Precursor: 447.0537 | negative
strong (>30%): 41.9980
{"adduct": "[M-H]-", "formula": "C19H17ClN4O5S", "fragments": "41.9980 CNO-", "rdbe": "13", "groups": "lactam, sulfonamide, benzene ring, aryl chloride", "smiles": "CCN1C(=O)COc2ccc(-c3noc(CNS(=O)(=O)c4ccc(Cl)cc4)n3)cc21", "instrument": "Orbitrap ID-X", "collision_energy": "60% (normalized)"}
